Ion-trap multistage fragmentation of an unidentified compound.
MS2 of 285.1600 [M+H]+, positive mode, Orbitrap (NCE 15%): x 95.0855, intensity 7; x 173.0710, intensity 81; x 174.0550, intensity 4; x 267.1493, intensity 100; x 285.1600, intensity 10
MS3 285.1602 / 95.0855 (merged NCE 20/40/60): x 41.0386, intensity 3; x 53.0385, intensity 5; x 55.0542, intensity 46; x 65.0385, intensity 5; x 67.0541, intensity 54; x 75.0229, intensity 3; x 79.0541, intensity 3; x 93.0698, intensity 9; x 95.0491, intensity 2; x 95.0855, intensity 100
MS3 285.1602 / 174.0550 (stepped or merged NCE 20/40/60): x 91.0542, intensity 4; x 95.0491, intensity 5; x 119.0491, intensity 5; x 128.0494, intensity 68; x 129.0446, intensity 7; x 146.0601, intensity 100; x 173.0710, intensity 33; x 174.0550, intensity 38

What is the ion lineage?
C17H21N2O2+, minus C10H10N2O2 gives C7H11+
formula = C17H20N2O2
smiles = O=C(NCC1(O)CCCCC1)c1ccc2ccccc2n1
